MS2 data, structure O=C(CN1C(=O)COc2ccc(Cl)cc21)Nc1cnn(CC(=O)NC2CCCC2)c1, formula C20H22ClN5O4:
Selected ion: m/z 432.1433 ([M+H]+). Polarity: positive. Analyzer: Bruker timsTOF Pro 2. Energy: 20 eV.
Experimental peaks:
DOMINANT [over 30%]	196.0165 [C9H7ClNO2+], 209.1401 [C10H17N4O+], 224.0113 [C10H7ClNO3+], 432.1445 [C20H23ClN5O4+]
MINOR [up to 5%]	168.0213 [C8H7ClNO+], 364.0820 [C15H15ClN5O4+]
